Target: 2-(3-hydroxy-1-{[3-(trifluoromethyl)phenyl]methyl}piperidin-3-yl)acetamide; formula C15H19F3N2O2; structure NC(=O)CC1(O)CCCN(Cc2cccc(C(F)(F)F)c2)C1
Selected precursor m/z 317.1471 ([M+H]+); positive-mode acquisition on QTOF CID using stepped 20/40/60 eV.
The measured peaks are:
#mass intensity ion
109.045 0.16
139.036 0.03
159.043 1.00 C8H6F3+
188.069 0.03 C9H9F3N+
254.116 0.36 C14H15F3N+
299.138 0.47 C15H18F3N2O+
317.148 0.63 C15H20F3N2O2+
Ion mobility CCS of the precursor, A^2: 169.7
